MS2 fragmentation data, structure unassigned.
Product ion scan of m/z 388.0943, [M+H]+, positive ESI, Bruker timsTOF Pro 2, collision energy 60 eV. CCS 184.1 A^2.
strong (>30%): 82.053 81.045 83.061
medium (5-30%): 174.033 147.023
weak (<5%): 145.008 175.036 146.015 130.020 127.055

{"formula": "C16H16F3N3O3S", "groups": "sulfonamide, benzene ring, pyrazole, trifluoromethyl", "smiles": "Cn1nccc1S(=O)(=O)N1CC=C(c2cccc(OC(F)(F)F)c2)CC1"}
